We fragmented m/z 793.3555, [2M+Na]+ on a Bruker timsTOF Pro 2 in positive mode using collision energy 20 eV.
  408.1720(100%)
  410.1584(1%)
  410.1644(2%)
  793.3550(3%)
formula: C21H27N3O2S
precursor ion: C42H54N6NaO4S2+
